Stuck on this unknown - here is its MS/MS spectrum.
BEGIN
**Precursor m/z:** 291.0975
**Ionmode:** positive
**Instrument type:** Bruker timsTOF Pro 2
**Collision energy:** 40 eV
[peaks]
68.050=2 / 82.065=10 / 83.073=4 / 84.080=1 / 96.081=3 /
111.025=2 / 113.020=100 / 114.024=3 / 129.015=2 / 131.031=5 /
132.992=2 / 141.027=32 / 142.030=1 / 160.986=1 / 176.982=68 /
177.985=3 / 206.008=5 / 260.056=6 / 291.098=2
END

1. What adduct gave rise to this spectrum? [M+H]+
2. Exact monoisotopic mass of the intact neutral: 290.0901
3. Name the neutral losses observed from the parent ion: CH5N (methylamine) to 260.056
4. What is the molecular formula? C12H16F2N2O2S
5. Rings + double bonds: 5
6. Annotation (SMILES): CNCC1CCN(S(=O)(=O)c2ccc(F)c(F)c2)C1
